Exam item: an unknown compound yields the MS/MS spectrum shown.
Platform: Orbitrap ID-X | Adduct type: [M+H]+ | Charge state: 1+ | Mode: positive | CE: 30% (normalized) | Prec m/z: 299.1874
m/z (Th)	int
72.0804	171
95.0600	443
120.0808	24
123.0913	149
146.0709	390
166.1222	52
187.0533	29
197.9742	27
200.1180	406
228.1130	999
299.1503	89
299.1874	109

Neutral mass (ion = [M+H]+): 299.1874 - 1.0073 = 298.1801 Da.
Filtering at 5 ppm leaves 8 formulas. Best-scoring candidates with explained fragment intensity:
C14H23FN4O2 -1.3 ppm, 31%
C9H24ClFN8 +1.6 ppm, 43%
C17H22N4O +2.6 ppm, 98%
C9H26N6O3S +4.7 ppm, 59%
Most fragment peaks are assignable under C17H22N4O, so it is kept (+2.6 ppm, RDBE 9).
Reading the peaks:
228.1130 C13H14N3O+, loss of pyrrolidine (C4H9N)
200.1180 C12H14N3+, loss of C5H9NO
166.1222 C10H16NO+, loss of C7H7N3
146.0709 C8H8N3+, loss of C9H15NO
123.0913 C7H11N2+, loss of C10H12N2O
95.0600 C5H7N2+, loss of C12H16N2O
72.0804 C4H10N+, loss of C13H13N3O
Candidate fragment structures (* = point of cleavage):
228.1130 *C(=O)C1CCN(c2nc(C)ccc2C#N)CC1
200.1180 *C1CCN(c2nc(C)ccc2C#N)CC1
166.1222 *CCC(CC*)C(=O)N1CCCC1
72.0804 *N1CCCC1
Identified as Cc1ccc(C#N)c(N2CCC(C(=O)N3CCCC3)CC2)n1 (molecular formula C17H22N4O).
